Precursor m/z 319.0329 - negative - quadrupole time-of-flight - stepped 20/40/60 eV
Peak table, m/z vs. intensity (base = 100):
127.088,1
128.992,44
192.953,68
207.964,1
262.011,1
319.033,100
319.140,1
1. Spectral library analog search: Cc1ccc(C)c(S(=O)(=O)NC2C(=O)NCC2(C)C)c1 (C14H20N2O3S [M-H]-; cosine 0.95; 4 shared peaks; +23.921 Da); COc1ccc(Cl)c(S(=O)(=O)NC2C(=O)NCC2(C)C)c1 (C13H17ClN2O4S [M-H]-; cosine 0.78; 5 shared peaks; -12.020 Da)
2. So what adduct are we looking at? [M-H]-
3. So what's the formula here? C12H14ClFN2O3S
4. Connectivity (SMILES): CC1(C)CNC(=O)C1NS(=O)(=O)c1ccc(F)c(Cl)c1
